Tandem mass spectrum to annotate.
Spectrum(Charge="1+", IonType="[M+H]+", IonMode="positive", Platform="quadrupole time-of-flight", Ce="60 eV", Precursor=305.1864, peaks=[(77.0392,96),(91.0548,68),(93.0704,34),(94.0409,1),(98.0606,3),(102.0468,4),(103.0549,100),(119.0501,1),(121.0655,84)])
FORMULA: C17H24N2O3
GROUPS: amide; lactam; benzene ring
SMILES: CC(C)Oc1ccc(CCNC(=O)C2(C)CCNC2=O)cc1
